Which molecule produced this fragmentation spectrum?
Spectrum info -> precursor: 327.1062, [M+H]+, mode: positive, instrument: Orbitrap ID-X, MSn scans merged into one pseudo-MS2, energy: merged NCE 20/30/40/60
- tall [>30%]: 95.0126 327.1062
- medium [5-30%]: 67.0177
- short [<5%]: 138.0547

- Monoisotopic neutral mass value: 326.0991
- Assign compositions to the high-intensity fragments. 95.0126 C5H3O2+; 67.0177 C4H3O+
- m/z 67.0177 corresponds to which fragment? C4H3O+
- Neutral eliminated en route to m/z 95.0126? C9H11F3N4
- Formula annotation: C14H13F3N4O2
- Degree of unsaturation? 9
- Groups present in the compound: amide; piperazine; furan; trifluoromethyl
- 2D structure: O=C(c1ccoc1)N1CCN(c2ccc(C(F)(F)F)nn2)CC1
